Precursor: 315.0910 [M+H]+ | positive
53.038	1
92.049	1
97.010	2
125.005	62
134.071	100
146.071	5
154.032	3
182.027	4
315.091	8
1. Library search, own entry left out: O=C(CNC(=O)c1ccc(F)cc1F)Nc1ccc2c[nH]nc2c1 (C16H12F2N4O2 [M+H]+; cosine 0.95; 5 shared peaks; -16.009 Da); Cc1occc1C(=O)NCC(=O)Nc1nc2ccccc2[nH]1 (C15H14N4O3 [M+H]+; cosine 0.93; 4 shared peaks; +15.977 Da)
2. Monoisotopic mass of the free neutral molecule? 314.0837
3. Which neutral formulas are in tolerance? C15H14N4O2S (-0.1 ppm), C10H17F3N4S2 (-3.0 ppm), C10H18O11 (-3.8 ppm), C9H17Cl2FN6O (+3.9 ppm), C8H17ClFN6O2P (+4.5 ppm); 30 CHNOPSFCl formulas within 5 ppm
4. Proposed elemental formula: C15H14N4O2S
5. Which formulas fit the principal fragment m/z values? 182.027 C8H8NO2S+; 154.032 C7H8NOS+; 146.071 C8H8N3+; 134.071 C7H8N3+; 125.005 C6H5OS+
6. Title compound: N-(1H-1,3-BENZODIAZOL-2-YL)-2-[(3-METHYLTHIOPHEN-2-YL)FORMAMIDO]ACETAMIDE
7. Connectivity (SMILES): Cc1ccsc1C(=O)NCC(=O)Nc1nc2ccccc2[nH]1
8. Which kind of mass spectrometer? Orbitrap ID-X
9. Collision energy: stepped or merged NCE 20/30/60
